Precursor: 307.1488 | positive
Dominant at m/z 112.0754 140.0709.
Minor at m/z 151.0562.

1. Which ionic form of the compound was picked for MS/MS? [M+H]+
2. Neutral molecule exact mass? 306.1402
3. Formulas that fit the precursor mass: C12H22N2O7 (-3.8 ppm), C16H22N2O2S (+4.3 ppm), C15H21F3O3 (-9.0 ppm); 33 CHNOPSFCl formulas within 10 ppm
4. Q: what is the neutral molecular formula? C16H22N2O2S
5. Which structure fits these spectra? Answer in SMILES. CC(CNC(=O)CN1CCCCC1=O)Sc1ccccc1
6. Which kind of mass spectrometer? Bruker timsTOF Pro 2
7. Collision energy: 20 eV
8. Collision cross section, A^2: 171.4
